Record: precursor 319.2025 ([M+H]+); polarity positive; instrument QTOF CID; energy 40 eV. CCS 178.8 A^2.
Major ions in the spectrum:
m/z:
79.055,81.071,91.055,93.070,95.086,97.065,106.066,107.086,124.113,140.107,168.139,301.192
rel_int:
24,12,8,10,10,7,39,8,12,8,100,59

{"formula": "C18H26N2O3", "groups": "amide; alcohol; pyridine; piperidine", "smiles": "C1CC2(CCOCC2)CN(C(=O)c2cccc(CC)n2)C1CO"}
